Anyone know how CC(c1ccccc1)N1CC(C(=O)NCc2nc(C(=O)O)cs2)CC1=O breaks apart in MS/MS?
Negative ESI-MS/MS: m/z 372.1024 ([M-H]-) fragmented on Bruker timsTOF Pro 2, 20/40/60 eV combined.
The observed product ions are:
Ion m/z	I
71.992	0.024
97.994	0.031
113.018	0.918
287.086	0.104
328.113	1.000
372.103	0.093
Ion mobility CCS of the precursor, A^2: 184.5
